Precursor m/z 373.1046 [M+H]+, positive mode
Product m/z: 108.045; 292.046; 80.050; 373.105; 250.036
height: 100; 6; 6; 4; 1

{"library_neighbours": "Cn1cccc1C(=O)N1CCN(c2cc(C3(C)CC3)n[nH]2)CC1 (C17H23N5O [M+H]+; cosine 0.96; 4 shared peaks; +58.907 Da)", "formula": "C16H16ClF3N4O", "fragments": "292.046 C11H10ClF3N3O+; 108.045 C6H6NO+; 80.050 C5H6N+", "smiles": "Cn1cccc1C(=O)N1CCN(c2ncc(C(F)(F)F)cc2Cl)CC1", "name": "1-[3-chloro-5-(trifluoromethyl)pyridin-2-yl]-4-(1-methyl-1H-pyrrole-2-carbonyl)piperazine", "instrument": "Bruker timsTOF Pro 2", "collision_energy": "stepped 20/40/60 eV", "ccs": "179.4"}
